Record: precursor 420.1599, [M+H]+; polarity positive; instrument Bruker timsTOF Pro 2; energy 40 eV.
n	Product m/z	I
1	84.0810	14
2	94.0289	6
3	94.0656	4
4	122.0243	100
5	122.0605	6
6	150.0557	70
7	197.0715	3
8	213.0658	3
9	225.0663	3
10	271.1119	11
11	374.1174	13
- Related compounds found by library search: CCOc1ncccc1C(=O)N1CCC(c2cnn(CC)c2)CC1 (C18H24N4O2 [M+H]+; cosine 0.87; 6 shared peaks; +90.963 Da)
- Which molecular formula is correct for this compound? C20H25N3O5S
- Top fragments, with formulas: 374.1174 C18H20N3O4S+; 197.0715 C12H9N2O+; 150.0557 C8H8NO2+; 122.0605 C7H8NO+; 122.0243 C6H4NO2+; 94.0656 C6H8N+; 94.0289 C5H4NO+; 84.0810 C5H10N+
- Output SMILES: CCOc1ncccc1C(=O)Nc1ccc(OC)c(S(=O)(=O)N2CCCCC2)c1
- Compound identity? 2-ethoxy-N-[4-methoxy-3-(piperidine-1-sulfonyl)phenyl]pyridine-3-carboxamide
